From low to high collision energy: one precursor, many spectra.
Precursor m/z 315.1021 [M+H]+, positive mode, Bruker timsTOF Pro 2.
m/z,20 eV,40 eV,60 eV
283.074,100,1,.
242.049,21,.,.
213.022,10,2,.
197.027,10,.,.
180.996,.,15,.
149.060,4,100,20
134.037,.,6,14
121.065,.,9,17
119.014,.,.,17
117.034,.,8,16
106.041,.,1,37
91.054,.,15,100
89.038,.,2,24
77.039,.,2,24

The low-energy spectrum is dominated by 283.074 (C12H15N2O4S+), the high-energy spectrum by 91.054 (C7H7+).
FRAGMENTS	283.074 C12H15N2O4S+, 242.049 C10H12NO4S+, 213.022 C9H9O4S+, 180.996 C8H5O3S+, 149.060 C9H9O2+, 134.037 C8H6O2+, 121.065 C8H9O+, 117.034 C8H5O+
FORMULA	C13H18N2O5S
SMILES	CNC(=O)CCNS(=O)(=O)c1cccc(C(=O)OC)c1C
